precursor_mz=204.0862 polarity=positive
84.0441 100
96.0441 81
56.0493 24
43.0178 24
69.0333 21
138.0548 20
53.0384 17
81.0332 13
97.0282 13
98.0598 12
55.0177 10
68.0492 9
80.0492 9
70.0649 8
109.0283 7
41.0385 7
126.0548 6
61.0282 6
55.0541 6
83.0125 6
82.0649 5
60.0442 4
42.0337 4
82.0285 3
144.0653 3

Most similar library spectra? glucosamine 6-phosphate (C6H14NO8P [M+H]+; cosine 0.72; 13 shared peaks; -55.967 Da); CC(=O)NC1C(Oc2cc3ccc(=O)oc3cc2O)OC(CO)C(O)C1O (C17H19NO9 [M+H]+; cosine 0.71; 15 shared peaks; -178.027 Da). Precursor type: [M+H-H2O]+. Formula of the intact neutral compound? C8H15NO6. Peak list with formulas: 96.0441 C5H6NO+; 84.0441 C4H6NO+; 69.0333 C4H5O+; 56.0493 C3H6N+; 43.0178 C2H3O+. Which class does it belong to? Carbohydrates and carbohydrate conjugates. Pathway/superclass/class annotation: Carbohydrates > Aminosugars and aminoglycosides > Aminosugars. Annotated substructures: amide; alcohol. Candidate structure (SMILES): CC(=O)NC1C(O)OC(CO)C(O)C1O. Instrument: Orbitrap ID-X. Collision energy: NCE 60%.
